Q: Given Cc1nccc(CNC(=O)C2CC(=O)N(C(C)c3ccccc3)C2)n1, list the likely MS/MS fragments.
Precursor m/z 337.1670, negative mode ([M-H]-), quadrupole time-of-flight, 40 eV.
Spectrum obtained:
# Large, over 30%
148.051 [C7H6N3O-], 204.078 [C10H10N3O2-]
# Medium, 5 to 30%
93.046 [C5H5N2-], 107.061 [C6H7N2-], 109.018, 120.057 [C6H6N3-], 176.083 [C9H10N3O-], 186.067 [C10H8N3O-], 201.077 [C10H9N4O-], 214.089, 216.077 [C11H10N3O2-]
# Small, up to 5%
158.070 [C9H8N3-], 176.045, 188.081 [C10H10N3O-], 188.107 [C12H14NO-], 190.097 [C10H12N3O-], 202.087 [C12H12NO2-], 218.095
